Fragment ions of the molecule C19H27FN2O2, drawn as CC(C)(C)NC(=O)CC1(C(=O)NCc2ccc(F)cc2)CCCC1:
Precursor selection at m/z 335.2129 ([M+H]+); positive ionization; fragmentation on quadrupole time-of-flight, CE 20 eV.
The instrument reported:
MZ;Abund;assignment
109.0450;17.6;C7H6F+
126.0914;7.8;C7H12NO+
154.0868;68.7;C8H12NO2+
210.1495;100.0;C12H20NO2+
262.1245;69.7;C15H17FNO2+
335.2137;7.2;C19H28FN2O2+
CCS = 187.6
